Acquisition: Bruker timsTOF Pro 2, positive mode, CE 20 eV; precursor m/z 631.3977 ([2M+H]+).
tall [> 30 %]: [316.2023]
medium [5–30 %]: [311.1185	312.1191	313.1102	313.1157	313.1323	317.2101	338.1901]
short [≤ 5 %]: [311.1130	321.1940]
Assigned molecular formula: C18H25N3O2. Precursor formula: C36H51N6O4+.
